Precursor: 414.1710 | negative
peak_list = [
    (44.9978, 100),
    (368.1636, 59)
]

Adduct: [M+HCOO]-
Neutral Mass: 369.1722
Candidate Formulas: C17H25ClFN5O (-1.0 ppm), C17H27N3O4S (+1.5 ppm), C12H22F3N7O3 (-2.2 ppm); 31 CHNOPSFCl formulas within 5 ppm
Formula: C17H27N3O4S
Precursor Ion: C18H28N3O6S-
Fragments: 368.1636 C17H26N3O4S-
Class: Benzoic acids and derivatives
Groups: amide, sulfone, methoxy, tertiary amine, aniline nitrogen, benzene ring, pyrrolidine
Smiles: CCN1CCCC1CNC(=O)c1cc(S(=O)(=O)CC)c(N)cc1OC
Name: amisulpride
Instrument: Orbitrap ID-X
Collision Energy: 20% (normalized)
